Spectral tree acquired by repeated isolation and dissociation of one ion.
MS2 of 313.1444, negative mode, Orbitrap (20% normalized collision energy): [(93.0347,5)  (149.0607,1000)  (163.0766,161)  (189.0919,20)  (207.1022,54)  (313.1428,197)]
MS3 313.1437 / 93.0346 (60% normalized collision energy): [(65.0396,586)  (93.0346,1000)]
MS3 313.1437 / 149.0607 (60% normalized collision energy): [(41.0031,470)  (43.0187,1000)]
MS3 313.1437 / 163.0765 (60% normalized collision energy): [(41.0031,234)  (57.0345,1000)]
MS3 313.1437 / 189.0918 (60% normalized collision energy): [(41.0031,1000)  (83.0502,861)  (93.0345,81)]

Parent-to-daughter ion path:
C19H21O4-, minus C13H16O3 gives C6H5O-
C19H21O4-, minus C10H12O2 gives C9H9O2-
C19H21O4-, minus C9H10O2 gives C10H11O2-
C19H21O4-, minus C7H8O2 gives C12H13O2-
{"adduct": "[M-H]-", "formula": "C19H22O4", "class": "Linear diarylheptanoids", "np_class": "Shikimates and Phenylpropanoids / Diarylheptanoids", "smiles": "O=C(CCc1ccc(O)cc1)CC(O)CCc1ccc(O)cc1", "name": "Platyphyllonol", "main_genus": "Alnus"}
